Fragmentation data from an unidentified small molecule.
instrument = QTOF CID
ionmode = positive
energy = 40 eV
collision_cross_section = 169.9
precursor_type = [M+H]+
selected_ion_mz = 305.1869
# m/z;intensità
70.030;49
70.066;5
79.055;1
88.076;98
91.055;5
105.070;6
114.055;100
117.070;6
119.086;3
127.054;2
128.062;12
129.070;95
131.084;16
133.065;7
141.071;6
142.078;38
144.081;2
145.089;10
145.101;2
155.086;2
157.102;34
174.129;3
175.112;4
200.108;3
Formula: C17H24N2O3
Smiles: C(C)C1(CNC(=O)N2CCOCC2)OCCc2ccccc21
